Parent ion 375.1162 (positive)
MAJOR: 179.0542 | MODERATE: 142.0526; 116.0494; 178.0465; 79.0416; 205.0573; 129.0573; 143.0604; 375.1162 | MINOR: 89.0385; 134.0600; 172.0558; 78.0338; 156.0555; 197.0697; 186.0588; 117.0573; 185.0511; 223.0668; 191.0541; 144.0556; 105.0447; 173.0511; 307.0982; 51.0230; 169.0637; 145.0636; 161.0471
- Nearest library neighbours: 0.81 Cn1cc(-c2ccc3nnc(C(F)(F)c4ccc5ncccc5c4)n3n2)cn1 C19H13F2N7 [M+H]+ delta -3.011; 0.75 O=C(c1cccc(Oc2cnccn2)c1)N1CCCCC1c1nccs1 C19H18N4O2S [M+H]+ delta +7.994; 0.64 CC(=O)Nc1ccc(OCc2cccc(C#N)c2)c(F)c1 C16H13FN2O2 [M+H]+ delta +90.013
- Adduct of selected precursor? [M+H]+
- what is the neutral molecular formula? C20H12F2N6
- State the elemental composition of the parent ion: C20H13F2N6+
- Can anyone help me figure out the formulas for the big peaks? 179.0542 C10H7F2N+; 178.0465 C10H6F2N+; 78.0338 C5H4N+
- In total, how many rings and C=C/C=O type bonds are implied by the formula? 17
- Best-matching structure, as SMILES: FC(F)(c1ccc2ncccc2c1)c1nnc2ccc(-c3ccncc3)nn12
- Which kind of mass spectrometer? Orbitrap ID-X
- Which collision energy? NCE 60
